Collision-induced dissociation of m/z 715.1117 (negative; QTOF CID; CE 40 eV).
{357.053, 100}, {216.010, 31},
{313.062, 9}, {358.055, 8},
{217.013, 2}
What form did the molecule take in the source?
[2M-H]-
Mass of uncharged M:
358.0599
Formula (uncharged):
C15H13F3N2O3S
State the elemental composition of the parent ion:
C30H25F6N4O6S2-
